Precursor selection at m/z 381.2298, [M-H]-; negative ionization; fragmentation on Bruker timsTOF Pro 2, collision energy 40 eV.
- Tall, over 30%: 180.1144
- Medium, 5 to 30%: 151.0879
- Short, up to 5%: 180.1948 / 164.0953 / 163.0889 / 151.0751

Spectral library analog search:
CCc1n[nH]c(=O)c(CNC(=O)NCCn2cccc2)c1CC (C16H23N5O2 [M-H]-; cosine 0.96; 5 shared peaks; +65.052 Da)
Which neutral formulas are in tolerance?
C22H30N4O2 (+0.5 ppm), C19H34ClF3N2 (+2.1 ppm), C14H34N6O4S (+2.2 ppm); 41 CHNOPSFCl formulas within 10 ppm
From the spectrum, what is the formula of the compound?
C22H30N4O2
In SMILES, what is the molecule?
CCc1n[nH]c(=O)c(CNC(=O)NC2c3ccccc3CCCC2C)c1CC
